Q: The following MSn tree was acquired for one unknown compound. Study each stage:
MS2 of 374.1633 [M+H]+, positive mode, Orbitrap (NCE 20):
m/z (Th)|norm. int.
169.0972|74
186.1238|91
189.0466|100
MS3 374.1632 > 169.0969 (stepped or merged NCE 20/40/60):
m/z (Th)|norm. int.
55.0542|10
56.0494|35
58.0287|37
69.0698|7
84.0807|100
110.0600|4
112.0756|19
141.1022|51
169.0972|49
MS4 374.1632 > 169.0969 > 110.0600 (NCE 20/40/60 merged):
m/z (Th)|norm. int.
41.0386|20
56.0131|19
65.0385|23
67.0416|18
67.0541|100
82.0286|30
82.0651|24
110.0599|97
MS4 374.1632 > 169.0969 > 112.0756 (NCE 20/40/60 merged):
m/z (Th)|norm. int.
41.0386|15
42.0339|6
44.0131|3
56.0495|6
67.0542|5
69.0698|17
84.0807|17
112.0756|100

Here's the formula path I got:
C20H25ClN3O2+ -(C12H12ClN)-> C8H13N2O2+ -(C2H5NO)-> C6H8NO+
C20H25ClN3O2+ -(C12H12ClN)-> C8H13N2O2+ -(C2H3NO)-> C6H10NO+
FORMULA: C20H24ClN3O2
SMILES: CNC(=O)C1CCCN(C(=O)NC(C)c2ccc(Cl)c3ccccc23)C1
